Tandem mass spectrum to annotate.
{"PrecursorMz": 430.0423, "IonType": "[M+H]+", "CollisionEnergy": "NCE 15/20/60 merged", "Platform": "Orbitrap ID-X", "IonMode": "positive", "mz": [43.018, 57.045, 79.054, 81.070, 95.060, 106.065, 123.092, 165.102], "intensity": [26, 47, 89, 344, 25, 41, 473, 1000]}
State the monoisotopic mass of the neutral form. 429.0358. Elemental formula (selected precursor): C16H21BrN3O4S+. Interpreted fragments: 165.102 C9H13N2O+; 123.092 C7H11N2+; 81.070 C6H9+. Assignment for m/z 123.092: C7H11N2+. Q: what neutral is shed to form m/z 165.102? C7H8BrNO3S. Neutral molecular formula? C16H20BrN3O4S. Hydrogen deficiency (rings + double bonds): 8. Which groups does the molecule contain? methoxy, sulfonamide, benzene ring, aryl bromide. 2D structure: COc1ccc(S(=O)(=O)NC2(c3noc(C)n3)CCCCC2)cc1Br.
